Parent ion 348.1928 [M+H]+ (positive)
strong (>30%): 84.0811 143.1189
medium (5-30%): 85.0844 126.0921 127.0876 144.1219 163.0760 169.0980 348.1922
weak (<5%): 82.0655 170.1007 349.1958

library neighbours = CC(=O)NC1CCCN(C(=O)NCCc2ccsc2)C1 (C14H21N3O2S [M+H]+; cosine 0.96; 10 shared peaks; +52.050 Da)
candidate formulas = C10H27ClFN7O3 (+2.1 ppm), C18H25N3O4 (+2.9 ppm), C14H27FN5O2P (-9.0 ppm); 35 CHNOPSFCl formulas within 10 ppm
formula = C18H25N3O4
smiles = CC(=O)NC1CCCN(C(=O)NCCc2ccc3c(c2)OCCO3)C1
instrument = Bruker timsTOF Pro 2
collision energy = stepped 20/40/60 eV
ccs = 176.9
